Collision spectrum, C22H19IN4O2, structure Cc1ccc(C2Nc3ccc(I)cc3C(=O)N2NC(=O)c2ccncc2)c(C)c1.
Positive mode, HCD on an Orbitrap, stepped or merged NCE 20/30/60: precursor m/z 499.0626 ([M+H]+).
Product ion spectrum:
192.0803:2 206.0963:3[C15H12N+] 207.1041:16[C15H13N+] 217.9462:12[C6H5IN+] 234.0915:7[C16H12NO+] 235.0992:6 245.9409:100[C7H5INO+] 254.1288:5[C15H16N3O+] 255.9258:6[C8H3INO+] 362.0029:30[C16H13INO+] 499.0612:10[C22H20IN4O2+]
